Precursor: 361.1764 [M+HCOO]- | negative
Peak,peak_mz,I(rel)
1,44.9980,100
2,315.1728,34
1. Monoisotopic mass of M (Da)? 316.1787
2. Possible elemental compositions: C16H26F2N2S (-0.9 ppm), C18H24N2O3 (-1.6 ppm), C18H27ClF2 (+4.0 ppm); 14 CHNOPSFCl formulas within 5 ppm
3. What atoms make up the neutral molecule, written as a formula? C18H24N2O3
4. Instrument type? Orbitrap ID-X
5. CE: NCE 20
